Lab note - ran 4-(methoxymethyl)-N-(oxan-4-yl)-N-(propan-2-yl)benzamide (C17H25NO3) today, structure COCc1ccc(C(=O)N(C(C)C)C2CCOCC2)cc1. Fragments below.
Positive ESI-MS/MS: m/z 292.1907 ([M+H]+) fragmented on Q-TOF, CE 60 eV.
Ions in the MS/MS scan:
{(89.039, 100)  (91.054, 12)  (149.060, 12)  (117.057, 5)  (121.065, 4)  (106.066, 3)  (118.042, 3)  (148.076, 2)  (77.039, 2)}
Collision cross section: 172.3
